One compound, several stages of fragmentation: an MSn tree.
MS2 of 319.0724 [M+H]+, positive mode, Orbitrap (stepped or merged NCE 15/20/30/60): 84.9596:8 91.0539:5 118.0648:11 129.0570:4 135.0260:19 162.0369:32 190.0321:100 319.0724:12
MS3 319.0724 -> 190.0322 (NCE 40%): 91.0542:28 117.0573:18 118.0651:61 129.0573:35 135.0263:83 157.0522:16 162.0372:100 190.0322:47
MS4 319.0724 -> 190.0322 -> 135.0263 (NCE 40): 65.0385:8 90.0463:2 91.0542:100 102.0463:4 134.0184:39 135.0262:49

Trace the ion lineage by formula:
C13H14F3N2O2S+ -(C3H6F3NO)-> C10H8NOS+ -(C2HNO)-> C8H7S+
FORMULA	C13H13F3N2O2S
SMILES	Cc1ccc(-c2c[nH]cc2C(=O)NCC(O)C(F)(F)F)s1
